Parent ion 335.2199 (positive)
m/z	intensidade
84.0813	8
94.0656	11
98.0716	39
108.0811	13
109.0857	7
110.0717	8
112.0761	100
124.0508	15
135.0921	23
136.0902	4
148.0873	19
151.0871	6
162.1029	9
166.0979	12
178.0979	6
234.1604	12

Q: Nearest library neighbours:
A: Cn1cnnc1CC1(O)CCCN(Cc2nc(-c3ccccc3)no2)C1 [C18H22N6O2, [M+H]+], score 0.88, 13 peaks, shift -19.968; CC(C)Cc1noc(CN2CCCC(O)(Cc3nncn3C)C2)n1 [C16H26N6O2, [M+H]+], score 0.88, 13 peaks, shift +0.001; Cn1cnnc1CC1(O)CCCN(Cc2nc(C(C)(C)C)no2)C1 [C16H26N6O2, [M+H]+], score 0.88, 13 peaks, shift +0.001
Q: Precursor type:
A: [M+H]+
Q: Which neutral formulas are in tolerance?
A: C16H26N6O2 (+2.7 ppm), C15H31ClN4O2 (-2.8 ppm), C20H30O4 (-5.3 ppm), C18H35ClOS (+8.7 ppm); 22 CHNOPSFCl formulas within 10 ppm
Q: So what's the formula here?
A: C16H26N6O2
Q: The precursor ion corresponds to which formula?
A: C16H27N6O2+
Q: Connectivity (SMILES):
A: Cn1cnnc1CC1(O)CCCN(Cc2noc(C(C)(C)C)n2)C1
Q: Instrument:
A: Bruker timsTOF Pro 2
Q: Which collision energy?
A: 60 eV
Q: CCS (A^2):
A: 180.4
